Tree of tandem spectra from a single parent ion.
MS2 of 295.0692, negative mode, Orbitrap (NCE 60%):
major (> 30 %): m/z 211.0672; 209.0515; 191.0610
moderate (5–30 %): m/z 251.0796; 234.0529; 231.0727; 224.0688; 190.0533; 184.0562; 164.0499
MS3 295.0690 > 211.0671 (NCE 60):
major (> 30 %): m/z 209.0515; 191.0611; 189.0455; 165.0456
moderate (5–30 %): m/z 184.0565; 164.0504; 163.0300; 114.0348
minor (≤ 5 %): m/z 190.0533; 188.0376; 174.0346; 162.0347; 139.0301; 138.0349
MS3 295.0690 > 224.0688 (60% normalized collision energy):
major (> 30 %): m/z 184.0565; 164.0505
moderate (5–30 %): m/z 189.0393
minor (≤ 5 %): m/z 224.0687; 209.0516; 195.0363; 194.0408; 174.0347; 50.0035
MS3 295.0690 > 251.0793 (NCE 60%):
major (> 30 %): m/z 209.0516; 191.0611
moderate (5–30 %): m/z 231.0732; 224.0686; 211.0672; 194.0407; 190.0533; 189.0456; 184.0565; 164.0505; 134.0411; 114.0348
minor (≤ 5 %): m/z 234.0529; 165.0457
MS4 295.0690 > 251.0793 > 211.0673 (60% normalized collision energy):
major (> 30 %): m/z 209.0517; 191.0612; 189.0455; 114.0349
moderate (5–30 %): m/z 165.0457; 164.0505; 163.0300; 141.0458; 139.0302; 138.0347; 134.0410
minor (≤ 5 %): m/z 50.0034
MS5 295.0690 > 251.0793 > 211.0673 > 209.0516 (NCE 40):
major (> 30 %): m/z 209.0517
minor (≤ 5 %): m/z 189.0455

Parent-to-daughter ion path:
C14H10F3N2O2- -(CH2F2O2)-> C13H8FN2-
C14H10F3N2O2- -(CO2)-> C13H10F3N2- -(F2H2)-> C13H8FN2- -(H2)-> C13H6FN2-
What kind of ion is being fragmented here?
[M-H]-
Identify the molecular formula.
C14H11F3N2O2
Chemical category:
Benzenoids > Benzene and substituted derivatives > Trifluoromethylbenzenes
Name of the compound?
Flunixin
Which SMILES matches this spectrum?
OC(=O)c1cccnc1Nc1cccc(C(F)(F)F)c1C
